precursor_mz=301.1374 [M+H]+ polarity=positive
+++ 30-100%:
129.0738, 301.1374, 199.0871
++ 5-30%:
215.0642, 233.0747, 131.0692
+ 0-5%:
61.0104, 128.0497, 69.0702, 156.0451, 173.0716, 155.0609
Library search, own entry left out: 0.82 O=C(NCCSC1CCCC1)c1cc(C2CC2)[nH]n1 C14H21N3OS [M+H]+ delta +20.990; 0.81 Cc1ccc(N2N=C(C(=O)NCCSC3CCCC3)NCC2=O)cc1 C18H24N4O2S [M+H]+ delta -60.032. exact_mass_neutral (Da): 300.1296. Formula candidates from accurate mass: C17H20N2OS (+1.6 ppm), C7H21FN8S2 (-4.5 ppm), C18H21O2P (+7.4 ppm); 38 CHNOPSFCl formulas within 10 ppm. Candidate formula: C17H20N2OS. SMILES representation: O=C(NCCSC1CCCC1)c1ccc2ccccc2n1. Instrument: Bruker timsTOF Pro 2. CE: 20 eV. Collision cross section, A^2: 177.7.
